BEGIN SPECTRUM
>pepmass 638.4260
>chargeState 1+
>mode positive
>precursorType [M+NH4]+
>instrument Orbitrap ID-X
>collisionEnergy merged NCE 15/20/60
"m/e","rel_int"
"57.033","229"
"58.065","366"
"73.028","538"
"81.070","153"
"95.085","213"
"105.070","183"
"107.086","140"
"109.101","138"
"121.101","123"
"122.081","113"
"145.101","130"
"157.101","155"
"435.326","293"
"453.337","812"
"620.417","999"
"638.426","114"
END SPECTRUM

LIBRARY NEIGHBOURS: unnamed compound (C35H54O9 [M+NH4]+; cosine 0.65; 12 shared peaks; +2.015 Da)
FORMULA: C35H56O9
FRAGMENTS: 453.337 C30H45O3+, 435.326 C30H43O2+, 157.101 C12H13+, 105.070 C8H9+, 95.085 C7H11+, 81.070 C6H9+, 73.028 C3H5O2+, 57.033 C3H5O+
CLASS: Steroidal glycosides
NAME: Cimigenol 3-O-beta-D-xylopyranoside
SMILES: CC1CC2OC3(OC2C(C)(C)O)C1C1(C)CCC24CC25CCC(OC2OCC(O)C(O)C2O)C(C)(C)C5CCC4C1(C)C3O
MAIN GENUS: Actaea
